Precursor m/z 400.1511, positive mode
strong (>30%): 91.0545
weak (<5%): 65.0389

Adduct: [M+H]+
Neutral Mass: 399.1428
Candidate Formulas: C18H23F2N3O3S (+2.5 ppm), C15H28Cl2FN5S (+2.9 ppm), C23H26ClNOS (+3.7 ppm), C20H24ClF2NO3 (+6.4 ppm); 125 CHNOPSFCl formulas within 10 ppm
Formula: C18H23F2N3O3S
Fragments: 91.0545 C7H7+; 65.0389 C5H5+
Groups: sulfonamide, benzene ring, pyrazole
Smiles: O=S(=O)(c1cnn(CC(F)F)c1)N(Cc1ccccc1)CC1CCOCC1
Instrument: Bruker timsTOF Pro 2
Collision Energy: 60 eV
Ccs: 192.3
